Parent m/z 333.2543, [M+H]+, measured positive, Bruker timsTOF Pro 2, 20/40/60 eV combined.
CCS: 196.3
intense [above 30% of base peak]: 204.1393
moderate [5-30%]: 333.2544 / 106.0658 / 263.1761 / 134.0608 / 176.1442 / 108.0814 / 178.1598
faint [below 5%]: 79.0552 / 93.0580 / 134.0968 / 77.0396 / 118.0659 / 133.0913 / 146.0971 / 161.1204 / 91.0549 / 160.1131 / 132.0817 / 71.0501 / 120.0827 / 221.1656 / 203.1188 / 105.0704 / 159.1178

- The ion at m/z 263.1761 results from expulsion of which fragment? C5H10
- From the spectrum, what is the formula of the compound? C20H32N2O2
- Double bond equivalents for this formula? 6
- Assigned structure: Cc1c(NC(C)C(C)C)cccc1C(=O)NC1CC(OC(C)C)C1
